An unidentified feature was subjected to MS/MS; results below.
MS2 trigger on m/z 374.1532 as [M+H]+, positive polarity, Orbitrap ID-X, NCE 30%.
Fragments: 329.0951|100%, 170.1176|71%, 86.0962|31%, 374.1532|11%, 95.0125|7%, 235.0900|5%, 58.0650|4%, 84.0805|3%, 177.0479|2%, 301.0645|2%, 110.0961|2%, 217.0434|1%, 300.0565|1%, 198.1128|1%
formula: C19H23N3O3S
smiles: CCOc1cccc2sc(N(CCCN(C)C)C(=O)c3ccco3)nc12
